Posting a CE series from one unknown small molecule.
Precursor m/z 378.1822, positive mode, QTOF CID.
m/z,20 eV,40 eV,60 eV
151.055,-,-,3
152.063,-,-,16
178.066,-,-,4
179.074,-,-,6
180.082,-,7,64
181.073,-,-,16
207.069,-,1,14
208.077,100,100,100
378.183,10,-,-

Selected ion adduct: [M+H]+. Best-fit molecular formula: C22H23N3O3. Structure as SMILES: O=C(CCCNC(=O)C1CC1)NC(c1cccnc1)c1cc2ccccc2o1.
